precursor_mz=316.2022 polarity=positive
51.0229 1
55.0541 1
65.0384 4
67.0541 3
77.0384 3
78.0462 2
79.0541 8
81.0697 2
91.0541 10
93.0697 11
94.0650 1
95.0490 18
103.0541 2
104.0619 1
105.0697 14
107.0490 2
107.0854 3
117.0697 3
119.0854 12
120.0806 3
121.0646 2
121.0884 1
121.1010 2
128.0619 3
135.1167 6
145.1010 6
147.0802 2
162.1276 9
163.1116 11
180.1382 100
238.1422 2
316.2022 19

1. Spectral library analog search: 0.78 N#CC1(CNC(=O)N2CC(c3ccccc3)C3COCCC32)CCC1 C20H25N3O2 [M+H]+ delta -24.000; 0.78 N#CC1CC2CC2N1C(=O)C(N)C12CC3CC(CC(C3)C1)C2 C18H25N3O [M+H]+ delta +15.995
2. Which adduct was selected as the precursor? [M+H]+
3. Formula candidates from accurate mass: C10H27ClFN7O (-0.1 ppm), C9H27FN7O2P (+0.4 ppm), C18H25N3O2 (+0.8 ppm), C13H26ClN7 (+3.5 ppm), C16H30NO3P (-4.5 ppm); 11 CHNOPSFCl formulas within 5 ppm
4. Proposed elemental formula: C18H25N3O2
5. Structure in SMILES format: N#CC1CC2CC2N1C(=O)C(N)C12CC3CC(CC(O)(C3)C1)C2
6. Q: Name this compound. Saxagliptin
7. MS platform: Orbitrap ID-X, MSn scans merged into one pseudo-MS2
8. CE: NCE 20/30/40/60 merged
